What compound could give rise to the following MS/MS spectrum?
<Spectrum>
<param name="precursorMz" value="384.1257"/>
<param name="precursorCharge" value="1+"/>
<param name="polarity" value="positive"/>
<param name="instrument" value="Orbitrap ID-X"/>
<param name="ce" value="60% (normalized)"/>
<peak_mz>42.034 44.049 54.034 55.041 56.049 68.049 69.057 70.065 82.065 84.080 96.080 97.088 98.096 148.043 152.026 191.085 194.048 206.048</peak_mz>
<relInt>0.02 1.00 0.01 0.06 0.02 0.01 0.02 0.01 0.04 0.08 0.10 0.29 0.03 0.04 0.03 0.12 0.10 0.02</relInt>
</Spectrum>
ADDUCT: [M+H]+
NEUTRAL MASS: 383.1183
PRECURSOR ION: C16H23ClN5O2S+
FORMULA: C16H22ClN5O2S
RDBE: 8
GROUPS: tertiary amine, sulfonamide, benzene ring, piperidine, aryl chloride
SMILES: CNS(=O)(=O)C1CCN(Cc2nnc(-c3ccc(Cl)cc3)n2C)CC1
